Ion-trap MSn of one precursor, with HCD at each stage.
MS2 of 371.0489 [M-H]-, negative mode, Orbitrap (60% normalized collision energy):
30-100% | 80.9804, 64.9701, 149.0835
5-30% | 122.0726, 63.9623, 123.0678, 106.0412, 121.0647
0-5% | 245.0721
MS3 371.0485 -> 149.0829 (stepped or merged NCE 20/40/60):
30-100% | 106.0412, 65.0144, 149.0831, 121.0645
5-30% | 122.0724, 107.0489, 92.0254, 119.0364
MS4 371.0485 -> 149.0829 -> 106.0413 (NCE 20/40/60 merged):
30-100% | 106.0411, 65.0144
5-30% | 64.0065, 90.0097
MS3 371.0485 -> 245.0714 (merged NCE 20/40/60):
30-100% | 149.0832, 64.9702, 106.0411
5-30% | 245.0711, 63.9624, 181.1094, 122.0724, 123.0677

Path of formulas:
C13H15N4O5S2- -(C6H6O5S2)-> C7H9N4- -(C2H5N)-> C5H4N3-
C13H15N4O5S2- -(C5H2O2S)-> C8H13N4O3S-
Question: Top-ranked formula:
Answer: C13H16N4O5S2
Question: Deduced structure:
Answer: COCCn1nnc2c1CCN(S(=O)(=O)c1cc(C(=O)O)cs1)C2
